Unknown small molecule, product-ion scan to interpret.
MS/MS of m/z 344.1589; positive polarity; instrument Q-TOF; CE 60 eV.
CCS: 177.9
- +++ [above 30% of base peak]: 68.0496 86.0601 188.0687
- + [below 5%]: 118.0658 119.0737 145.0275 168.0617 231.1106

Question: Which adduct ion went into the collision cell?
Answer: [M+H]+
Question: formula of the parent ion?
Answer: C16H21F3N3O2+
Question: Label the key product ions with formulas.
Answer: 188.0687 C9H9F3N+; 86.0601 C4H8NO+; 68.0496 C4H6N+
Question: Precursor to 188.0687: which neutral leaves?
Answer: C7H12N2O2
Question: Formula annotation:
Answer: C16H20F3N3O2
Question: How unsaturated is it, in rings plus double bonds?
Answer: 7
Question: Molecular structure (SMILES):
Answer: O=C(C1CC(O)CN1)N1CCN(c2cccc(C(F)(F)F)c2)CC1
